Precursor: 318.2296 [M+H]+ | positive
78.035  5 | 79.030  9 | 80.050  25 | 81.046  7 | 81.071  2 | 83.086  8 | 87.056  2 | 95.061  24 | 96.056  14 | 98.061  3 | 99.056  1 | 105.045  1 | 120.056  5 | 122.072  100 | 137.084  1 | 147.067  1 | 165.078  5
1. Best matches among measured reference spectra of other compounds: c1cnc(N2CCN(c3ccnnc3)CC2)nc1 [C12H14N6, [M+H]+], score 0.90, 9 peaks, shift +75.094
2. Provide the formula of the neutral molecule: C17H27N5O
3. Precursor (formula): C17H28N5O+
4. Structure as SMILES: O=C(NCCNc1ncccn1)N(CC1CC1)C1CCCCC1
5. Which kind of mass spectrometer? Bruker timsTOF Pro 2
6. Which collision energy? 60 eV
7. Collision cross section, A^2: 181.0
